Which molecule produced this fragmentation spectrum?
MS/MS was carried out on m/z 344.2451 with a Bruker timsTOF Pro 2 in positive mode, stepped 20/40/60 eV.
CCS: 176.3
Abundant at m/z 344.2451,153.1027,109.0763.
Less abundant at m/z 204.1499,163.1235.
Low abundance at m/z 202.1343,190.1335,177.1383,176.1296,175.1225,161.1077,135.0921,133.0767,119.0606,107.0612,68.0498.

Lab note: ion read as [M+H]+, so M = 344.2451 - 1.0073 = 343.2378 Da.
Candidates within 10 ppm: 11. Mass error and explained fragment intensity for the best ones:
C16H30FN5O2 -1.5 ppm, 84%
C19H29N5O +1.8 ppm, 93%
C17H34N3O2P -3.0 ppm, 83%
Final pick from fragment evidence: C19H29N5O, at +1.8 ppm, RDBE 8.
Subformula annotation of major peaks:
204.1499 C12H18N3+, loss of C7H12N2O
177.1383 C11H17N2+, loss of C8H13N3O
163.1235 C10H15N2+, loss of C9H15N3O
161.1077 C10H13N2+, loss of C9H17N3O
153.1027 C8H13N2O+, loss of C11H17N3
109.0763 C6H9N2+, loss of C13H21N3O
107.0612 C6H7N2+, loss of C13H23N3O
For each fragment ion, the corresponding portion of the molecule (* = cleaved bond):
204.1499 *CNCc1ccnc(N2CCCCC2)c1
177.1383 *Cc1ccnc(N2CCCCC2)c1
163.1235 *c1ccnc(N2CCCCC2)c1
161.1077 *c1ccnc(N2CCCCC2)c1
This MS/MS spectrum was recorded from Cc1nn(CCO)c(C)c1CNCc1ccnc(N2CCCCC2)c1, which has the formula C19H29N5O.
